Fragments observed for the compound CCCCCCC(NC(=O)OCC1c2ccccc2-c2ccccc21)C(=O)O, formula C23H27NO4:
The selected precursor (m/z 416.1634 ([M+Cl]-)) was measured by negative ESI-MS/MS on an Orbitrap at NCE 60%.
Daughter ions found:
Abundant (over 30%): 158.1176 | Less abundant (5 to 30%): 41.9979,110.0967,141.0912,184.0966
